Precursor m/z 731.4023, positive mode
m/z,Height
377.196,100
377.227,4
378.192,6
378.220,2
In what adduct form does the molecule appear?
[2M+Na]+
Formula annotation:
C20H26N4O2
Peak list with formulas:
377.196 C20H26N4NaO2+
Which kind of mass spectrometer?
Bruker timsTOF Pro 2
Collision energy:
20 eV
Collision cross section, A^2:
267.0
